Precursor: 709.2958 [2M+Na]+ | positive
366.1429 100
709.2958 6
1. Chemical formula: C18H21N3O4
2. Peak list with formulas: 366.1429 C18H21N3NaO4+
3. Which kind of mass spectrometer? Bruker timsTOF Pro 2
4. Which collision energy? 20 eV
5. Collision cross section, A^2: 255.2
